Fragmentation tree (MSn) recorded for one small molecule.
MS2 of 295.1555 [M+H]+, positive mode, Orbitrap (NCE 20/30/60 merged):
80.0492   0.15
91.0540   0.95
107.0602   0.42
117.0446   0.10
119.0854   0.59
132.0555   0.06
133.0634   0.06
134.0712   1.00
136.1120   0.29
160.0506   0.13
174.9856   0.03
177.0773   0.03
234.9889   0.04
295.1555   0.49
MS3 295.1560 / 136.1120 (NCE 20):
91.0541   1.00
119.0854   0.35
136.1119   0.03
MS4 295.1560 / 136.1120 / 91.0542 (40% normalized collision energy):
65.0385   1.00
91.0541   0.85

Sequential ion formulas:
C17H19N4O+, minus C8H5N3O gives C9H14N+, minus C2H7N gives C7H7+
FORMULA: C17H18N4O
SMILES: C(C)(CNC(=O)Nc1ccc2[nH]ncc2c1)c1ccccc1
